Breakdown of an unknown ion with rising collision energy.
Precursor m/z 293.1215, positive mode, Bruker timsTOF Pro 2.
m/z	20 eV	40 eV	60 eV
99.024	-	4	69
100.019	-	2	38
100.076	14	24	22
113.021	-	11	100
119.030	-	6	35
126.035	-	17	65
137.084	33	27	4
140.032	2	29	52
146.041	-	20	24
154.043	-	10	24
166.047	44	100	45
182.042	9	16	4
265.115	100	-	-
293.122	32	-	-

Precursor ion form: [M+H]+. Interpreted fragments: 113.021 C6H3F2+, 100.076 C5H10NO+. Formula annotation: C14H14F2N4O. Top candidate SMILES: O=C1CCCCN1Cc1cn(-c2cccc(F)c2F)nn1.
